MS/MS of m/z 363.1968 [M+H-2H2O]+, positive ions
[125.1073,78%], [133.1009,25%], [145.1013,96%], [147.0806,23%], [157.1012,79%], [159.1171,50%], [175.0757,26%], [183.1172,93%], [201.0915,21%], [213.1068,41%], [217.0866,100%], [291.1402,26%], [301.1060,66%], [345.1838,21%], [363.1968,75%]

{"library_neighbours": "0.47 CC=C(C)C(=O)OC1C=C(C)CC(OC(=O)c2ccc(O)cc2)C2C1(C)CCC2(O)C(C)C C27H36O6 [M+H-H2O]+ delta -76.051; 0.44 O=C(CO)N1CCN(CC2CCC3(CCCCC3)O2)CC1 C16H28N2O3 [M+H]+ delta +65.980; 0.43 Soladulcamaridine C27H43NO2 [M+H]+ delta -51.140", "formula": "C24H30O5", "precursor_ion": "C24H27O3+", "class": "Fatty alcohols", "smiles": "CC#CCC(C)C(O)C=CC1C(O)CC2Oc3c(CCCC(=O)O)cccc3C21", "name": "beraprost", "instrument": "Orbitrap ID-X", "collision_energy": "NCE 20"}
